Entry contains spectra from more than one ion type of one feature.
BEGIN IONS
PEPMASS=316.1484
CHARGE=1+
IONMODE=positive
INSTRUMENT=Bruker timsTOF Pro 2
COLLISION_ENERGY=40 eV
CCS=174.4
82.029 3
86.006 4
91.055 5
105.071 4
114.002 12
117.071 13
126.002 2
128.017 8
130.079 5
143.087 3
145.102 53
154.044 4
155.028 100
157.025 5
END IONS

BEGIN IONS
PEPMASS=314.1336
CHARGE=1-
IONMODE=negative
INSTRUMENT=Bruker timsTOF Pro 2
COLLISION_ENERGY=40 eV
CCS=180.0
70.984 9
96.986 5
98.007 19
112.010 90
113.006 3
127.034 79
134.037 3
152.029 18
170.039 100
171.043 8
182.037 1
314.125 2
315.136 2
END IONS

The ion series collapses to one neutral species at 315.1411 from 316.1484 as [M+H]+; 315.1409 from 314.1336 as [M-H]-.
Write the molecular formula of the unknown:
C17H21N3OS
What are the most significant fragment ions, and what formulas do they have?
from the [M-H]- precursor, 170.039 C6H8N3OS-, 152.029 C6H6N3S-, 127.034 C5H7N2S-, 112.010 C4H4N2S-, 98.007 C4H4NS-
Report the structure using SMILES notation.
CNc1snc(C)c1C(=O)NCC1CCCc2ccccc21
